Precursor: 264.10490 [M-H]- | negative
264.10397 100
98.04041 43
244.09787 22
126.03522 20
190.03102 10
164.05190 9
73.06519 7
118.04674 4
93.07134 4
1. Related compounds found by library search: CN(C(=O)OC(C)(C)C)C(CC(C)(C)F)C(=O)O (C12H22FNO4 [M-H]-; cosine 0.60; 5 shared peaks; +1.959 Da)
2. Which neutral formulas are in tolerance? C7H16FN7OS (+0.3 ppm), C11H17F2NO4 (-1.5 ppm), C9H20ClN5S (-2.3 ppm), C12H18F3NS (+3.7 ppm); 7 CHNOPSFCl formulas within 5 ppm
3. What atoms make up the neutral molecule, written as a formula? C11H17F2NO4
4. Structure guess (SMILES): CC(C)(C)OC(=O)N1CC(F)(F)CC1(C)C(=O)O
5. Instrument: Orbitrap ID-X
6. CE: NCE 20
